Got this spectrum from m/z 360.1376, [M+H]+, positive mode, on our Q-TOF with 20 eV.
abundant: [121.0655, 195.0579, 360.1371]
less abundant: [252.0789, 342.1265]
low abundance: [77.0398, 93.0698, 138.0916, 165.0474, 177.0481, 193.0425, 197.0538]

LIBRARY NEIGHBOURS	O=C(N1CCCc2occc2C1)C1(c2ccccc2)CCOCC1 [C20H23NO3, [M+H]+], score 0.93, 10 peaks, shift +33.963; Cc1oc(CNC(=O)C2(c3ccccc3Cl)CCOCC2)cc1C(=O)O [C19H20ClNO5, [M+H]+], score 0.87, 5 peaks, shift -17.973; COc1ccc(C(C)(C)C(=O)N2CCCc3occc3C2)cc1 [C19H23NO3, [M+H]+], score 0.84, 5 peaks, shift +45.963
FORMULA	C20H22ClNO3
SMILES	O=C(N1CCCc2occc2C1)C1(c2ccc(Cl)cc2)CCOCC1
